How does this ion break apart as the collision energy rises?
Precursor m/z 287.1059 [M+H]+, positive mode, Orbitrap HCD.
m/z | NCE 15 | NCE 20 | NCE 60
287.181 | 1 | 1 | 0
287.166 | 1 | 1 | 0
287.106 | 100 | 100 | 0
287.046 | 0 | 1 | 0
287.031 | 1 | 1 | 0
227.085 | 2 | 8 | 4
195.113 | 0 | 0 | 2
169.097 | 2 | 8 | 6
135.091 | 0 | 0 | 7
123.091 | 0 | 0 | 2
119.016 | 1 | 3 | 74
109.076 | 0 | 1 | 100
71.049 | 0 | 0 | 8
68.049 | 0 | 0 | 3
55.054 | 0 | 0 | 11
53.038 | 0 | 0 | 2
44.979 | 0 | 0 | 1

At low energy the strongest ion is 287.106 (C12H19N2O4S+), but at high energy 109.076 (C6H9N2+) outgrows it.
fragments	119.016 C4H7O2S+; 109.076 C6H9N2+; 55.054 C4H7+
formula	C12H18N2O4S
smiles	C1CS(=O)(=O)CC1n1nc(C)c(CCC(=O)O)c1C
